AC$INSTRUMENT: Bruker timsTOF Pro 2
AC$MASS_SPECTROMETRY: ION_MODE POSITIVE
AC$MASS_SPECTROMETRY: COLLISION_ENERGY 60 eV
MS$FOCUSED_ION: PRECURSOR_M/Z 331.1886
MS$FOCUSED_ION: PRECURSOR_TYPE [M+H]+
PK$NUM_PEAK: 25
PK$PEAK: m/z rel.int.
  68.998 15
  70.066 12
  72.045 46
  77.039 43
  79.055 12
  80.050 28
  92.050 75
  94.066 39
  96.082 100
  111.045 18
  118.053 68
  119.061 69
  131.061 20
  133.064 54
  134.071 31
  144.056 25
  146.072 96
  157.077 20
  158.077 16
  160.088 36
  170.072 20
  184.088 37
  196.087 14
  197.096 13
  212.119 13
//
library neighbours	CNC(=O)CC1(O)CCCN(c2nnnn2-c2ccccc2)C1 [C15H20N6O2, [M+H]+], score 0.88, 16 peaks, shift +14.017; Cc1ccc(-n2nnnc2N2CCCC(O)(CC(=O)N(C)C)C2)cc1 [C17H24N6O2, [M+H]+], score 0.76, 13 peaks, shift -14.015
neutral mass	330.1804
formula	C16H22N6O2
fragments	96.082 C6H10N+; 94.066 C6H8N+; 92.050 C6H6N+; 77.039 C6H5+; 72.045 C3H6NO+
diagnostic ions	77.039 = phenyl
rdbe	9
smiles	CN(C)C(=O)CC1(O)CCCN(c2nnnn2-c2ccccc2)C1
